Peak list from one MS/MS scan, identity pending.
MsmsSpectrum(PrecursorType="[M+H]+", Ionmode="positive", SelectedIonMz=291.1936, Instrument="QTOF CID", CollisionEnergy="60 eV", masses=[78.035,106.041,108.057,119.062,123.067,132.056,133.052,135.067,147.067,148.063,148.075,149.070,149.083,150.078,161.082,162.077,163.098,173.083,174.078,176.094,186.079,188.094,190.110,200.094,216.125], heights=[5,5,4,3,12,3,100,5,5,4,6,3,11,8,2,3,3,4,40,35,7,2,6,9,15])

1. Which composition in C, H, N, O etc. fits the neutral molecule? C14H22N6O
2. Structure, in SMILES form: COCCN1CCN(c2ncnc3c2cnn3C)CC1C
